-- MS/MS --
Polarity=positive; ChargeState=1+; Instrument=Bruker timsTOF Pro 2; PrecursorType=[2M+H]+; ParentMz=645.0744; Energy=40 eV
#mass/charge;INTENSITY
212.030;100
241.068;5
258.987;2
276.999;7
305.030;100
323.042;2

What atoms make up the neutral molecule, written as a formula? C15H14O4S2
Identify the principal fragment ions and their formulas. 305.030 C15H13O3S2+; 276.999 C13H9O3S2+; 212.030 C13H8OS+
Predicted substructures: carboxylic acid, sulfone, benzene ring
Structure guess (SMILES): CCS(=O)(=O)c1ccc(Sc2ccccc2C(=O)O)cc1
